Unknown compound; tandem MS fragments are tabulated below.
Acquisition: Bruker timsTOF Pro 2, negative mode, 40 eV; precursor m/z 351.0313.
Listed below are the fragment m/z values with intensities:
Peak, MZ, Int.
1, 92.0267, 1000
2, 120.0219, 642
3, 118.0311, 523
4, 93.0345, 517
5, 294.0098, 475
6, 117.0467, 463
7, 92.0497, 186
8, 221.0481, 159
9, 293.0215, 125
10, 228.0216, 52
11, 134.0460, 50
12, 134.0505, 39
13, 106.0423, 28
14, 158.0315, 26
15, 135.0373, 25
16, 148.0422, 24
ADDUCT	[M-H]-
FORMULA	C16H14Cl2N2O3
SMILES	c1(Cl)cc(Cl)ccc1CNC(=O)c1ccc(OCC(N)=O)cc1
